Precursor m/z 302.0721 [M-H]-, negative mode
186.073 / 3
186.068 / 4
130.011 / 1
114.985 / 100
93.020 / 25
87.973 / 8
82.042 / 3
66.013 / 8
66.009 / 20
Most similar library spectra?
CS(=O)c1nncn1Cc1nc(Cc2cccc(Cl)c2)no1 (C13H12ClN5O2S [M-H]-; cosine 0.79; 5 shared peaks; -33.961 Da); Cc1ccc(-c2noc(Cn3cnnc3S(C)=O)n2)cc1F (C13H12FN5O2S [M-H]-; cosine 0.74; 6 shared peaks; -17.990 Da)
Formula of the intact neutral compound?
C13H13N5O2S
Annotated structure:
Cc1cccc(-c2noc(Cn3cnnc3S(C)=O)n2)c1
Instrument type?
Bruker timsTOF Pro 2
CE:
60 eV
CCS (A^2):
174.4
